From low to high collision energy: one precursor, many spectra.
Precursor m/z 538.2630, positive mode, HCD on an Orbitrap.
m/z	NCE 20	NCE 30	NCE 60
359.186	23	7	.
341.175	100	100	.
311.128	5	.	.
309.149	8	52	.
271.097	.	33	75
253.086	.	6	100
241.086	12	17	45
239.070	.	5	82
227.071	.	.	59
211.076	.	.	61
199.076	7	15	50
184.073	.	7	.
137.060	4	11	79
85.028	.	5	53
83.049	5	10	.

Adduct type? [M+NH4]+
Assigned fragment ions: 359.186 C21H27O5+; 341.175 C21H25O4+; 309.149 C20H21O3+; 85.028 C4H5O2+; 83.049 C5H7O+
Provide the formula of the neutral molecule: C27H36O10
Is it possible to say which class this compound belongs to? Phenylpropanoids and polyketides > Diarylheptanoids > Cyclic diarylheptanoids
Identify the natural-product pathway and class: Shikimates and Phenylpropanoids > Diarylheptanoids > Biaryl type diarylheptanoids
Structure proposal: COc1c2cc(c(OC3OC(CO)C(O)C(O)C3O)c1OC)CCCCC(O)CCc1ccc(O)c-2c1
Compound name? Myricanol-15-glucoside
Occurs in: Morella rubra, Morella nana and others
